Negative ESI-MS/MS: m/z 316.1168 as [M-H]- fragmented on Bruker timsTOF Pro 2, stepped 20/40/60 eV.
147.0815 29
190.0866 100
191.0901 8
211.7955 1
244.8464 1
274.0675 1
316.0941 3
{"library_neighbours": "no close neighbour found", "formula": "C15H18F3NO3", "fragments": "190.0866 C11H12NO2-; 147.0815 C10H11O-", "name": "5,6-dimethyl-N-(4,4,4-trifluoro-3-hydroxybutyl)-2,3-dihydro-1-benzofuran-2-carboxamide", "smiles": "Cc1cc2c(cc1C)OC(C(=O)NCCC(O)C(F)(F)F)C2"}
